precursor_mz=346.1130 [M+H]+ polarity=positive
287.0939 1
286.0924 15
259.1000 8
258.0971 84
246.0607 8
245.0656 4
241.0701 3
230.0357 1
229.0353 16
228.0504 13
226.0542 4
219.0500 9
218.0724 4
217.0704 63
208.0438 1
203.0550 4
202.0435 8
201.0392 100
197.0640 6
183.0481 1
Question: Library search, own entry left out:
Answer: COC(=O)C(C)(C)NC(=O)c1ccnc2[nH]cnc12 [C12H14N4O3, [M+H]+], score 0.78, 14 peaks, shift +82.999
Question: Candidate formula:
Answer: C13H14F3N5O3
Question: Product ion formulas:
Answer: 286.0924 C13H12N5O3+, 258.0971 C10H11F3N5+, 201.0392 C7H4F3N4+
Question: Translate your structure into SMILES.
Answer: COC(=O)C(C)(C)NC(=O)c1cc(C)nc2nc(C(F)(F)F)nn12
Question: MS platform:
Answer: Bruker timsTOF Pro 2
Question: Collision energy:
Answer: 40 eV
Question: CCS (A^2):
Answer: 179.7
